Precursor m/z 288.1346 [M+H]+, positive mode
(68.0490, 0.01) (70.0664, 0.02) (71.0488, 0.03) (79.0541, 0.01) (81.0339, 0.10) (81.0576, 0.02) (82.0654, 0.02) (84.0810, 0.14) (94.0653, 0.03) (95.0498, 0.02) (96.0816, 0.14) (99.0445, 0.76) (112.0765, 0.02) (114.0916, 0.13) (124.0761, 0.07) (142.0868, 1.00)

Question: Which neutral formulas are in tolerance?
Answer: C15H17N3O3 (+1.2 ppm), C8H23ClN5O2P (-1.6 ppm), C9H19F2N3O5 (-6.8 ppm), C8H22FN5OS2 (+8.2 ppm), C10H23FNO5P (-8.6 ppm); 29 CHNOPSFCl formulas within 10 ppm
Question: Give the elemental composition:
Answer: C15H17N3O3
Question: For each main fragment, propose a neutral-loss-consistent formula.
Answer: 142.0868 C7H12NO2+; 124.0761 C7H10NO+; 114.0916 C6H12NO+; 99.0445 C5H7O2+; 96.0816 C6H10N+; 84.0810 C5H10N+; 81.0339 C5H5O+; 71.0488 C4H7O+
Question: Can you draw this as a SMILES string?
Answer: O=C(O)C1CCCN(Cc2nc(-c3ccccc3)no2)C1
Question: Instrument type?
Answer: Bruker timsTOF Pro 2
Question: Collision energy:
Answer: 60 eV
Question: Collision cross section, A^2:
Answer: 169.5
